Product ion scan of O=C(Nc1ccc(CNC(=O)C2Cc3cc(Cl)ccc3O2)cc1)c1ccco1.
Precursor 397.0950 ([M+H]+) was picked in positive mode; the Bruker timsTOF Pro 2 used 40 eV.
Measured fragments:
|n|Ion m/z|rel. int.|ion|
|:---|:---|:---|:---|
|1|200.0708|51|C12H10NO2+|
|2|188.0710|17|C11H10NO2+|
|3|107.0495|53|C7H7O+|
|4|95.0130|100|C5H3O2+|
|5|94.0288|2|C5H4NO+|
